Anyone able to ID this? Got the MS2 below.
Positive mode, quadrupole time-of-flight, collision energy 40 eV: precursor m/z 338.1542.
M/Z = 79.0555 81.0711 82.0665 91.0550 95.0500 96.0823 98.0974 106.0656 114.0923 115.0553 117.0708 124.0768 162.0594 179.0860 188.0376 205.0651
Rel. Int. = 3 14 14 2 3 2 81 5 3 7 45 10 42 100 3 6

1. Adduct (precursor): [M+H]+
2. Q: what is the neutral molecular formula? C16H23N3O3S
3. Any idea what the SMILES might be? C1(NC(=O)N2CCC(CS(N)(=O)=O)CC2)Cc2ccccc2C1
